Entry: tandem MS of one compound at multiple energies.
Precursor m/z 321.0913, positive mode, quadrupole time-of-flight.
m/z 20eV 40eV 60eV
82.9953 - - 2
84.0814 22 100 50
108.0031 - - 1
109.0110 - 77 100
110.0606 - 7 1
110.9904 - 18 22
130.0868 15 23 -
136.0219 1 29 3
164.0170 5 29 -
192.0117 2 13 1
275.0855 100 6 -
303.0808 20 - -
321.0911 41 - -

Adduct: [M+H]+
Fragments: 303.0808 C15H15N2O3S+, 275.0855 C14H15N2O2S+, 192.0117 C9H6NO2S+, 164.0170 C8H6NOS+, 136.0219 C7H6NS+, 130.0868 C6H12NO2+, 84.0814 C5H10N+
Formula: C15H16N2O4S
Smiles: O=C(O)C1CCCCN1C(=O)Cc1coc(-c2cccs2)n1
